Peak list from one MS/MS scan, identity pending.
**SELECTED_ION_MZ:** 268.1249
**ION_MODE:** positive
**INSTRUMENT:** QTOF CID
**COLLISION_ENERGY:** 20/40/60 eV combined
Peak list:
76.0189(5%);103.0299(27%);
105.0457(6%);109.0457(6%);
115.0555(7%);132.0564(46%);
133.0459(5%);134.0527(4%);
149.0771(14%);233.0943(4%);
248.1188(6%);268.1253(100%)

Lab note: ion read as [M+H]+, so M = 268.1249 - 1.0073 = 267.1176 Da.
Exam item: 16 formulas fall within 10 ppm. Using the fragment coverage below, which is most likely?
C16H14FN3 +1.7 ppm, 100%
C13H15F2N3O -2.6 ppm, 97%
C6H12F3N9 +3.2 ppm, 71%
C8H13N9O2 -6.0 ppm, 76%
C11H17N5OS +8.4 ppm, 73%
Of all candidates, C16H14FN3 explains the product ions best (+1.7 ppm, RDBE 11).
Formulas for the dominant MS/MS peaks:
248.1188 C16H14N3+, loss of hydrogen fluoride (FH)
149.0771 C10H10F+, loss of C6H5N3
133.0459 C9H6F+, loss of C7H9N3
132.0564 C7H6N3+, loss of C9H9F
115.0555 C9H7+, loss of C7H8FN3
109.0457 C7H6F+, loss of C9H9N3; fluorobenzyl
105.0457 C6H5N2+, loss of C10H10FN
103.0299 C6H3N2+, loss of C10H12FN
76.0189 C5H2N+, loss of C11H13FN2
Output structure Cc1cc(F)cc2c1CN(c1ccc(C#N)cn1)CC2, formula C16H14FN3.
